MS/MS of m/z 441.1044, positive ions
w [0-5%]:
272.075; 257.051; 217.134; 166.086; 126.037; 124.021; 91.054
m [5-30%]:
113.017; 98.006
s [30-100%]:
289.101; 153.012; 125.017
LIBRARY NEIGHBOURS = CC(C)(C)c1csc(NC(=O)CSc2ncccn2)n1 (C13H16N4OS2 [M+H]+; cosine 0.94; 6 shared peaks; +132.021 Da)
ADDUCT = [M+H]+
FORMULA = C21H20N4O3S2
FRAGMENTS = 289.101 C15H17N2O2S+, 153.012 C6H5N2OS+, 125.017 C5H5N2S+, 124.021 C6H6NS+, 113.017 C4H5N2S+
RDBE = 14
SMILES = COc1cccc(C2CC(c3cccs3)=NN2C(=O)CSc2ncccn2)c1OC
INSTRUMENT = Orbitrap ID-X
COLLISION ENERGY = merged NCE 15/20/60
